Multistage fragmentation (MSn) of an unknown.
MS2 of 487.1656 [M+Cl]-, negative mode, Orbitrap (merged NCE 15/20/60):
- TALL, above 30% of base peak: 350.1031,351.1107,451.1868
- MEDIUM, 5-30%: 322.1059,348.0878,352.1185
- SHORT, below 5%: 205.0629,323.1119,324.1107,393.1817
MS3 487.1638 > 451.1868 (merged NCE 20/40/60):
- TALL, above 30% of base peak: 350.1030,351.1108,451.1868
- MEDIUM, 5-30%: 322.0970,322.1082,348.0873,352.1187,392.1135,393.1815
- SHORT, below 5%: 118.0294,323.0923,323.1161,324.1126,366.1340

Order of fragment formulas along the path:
C26H24ClN6O2- -(ClH)-> C26H23N6O2-
Q: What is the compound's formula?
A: C26H24N6O2
Q: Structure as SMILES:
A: CC(C)NC(=O)COc1cccc(-c2nc(Nc3ccc4[nH]ncc4c3)c3ccccc3n2)c1
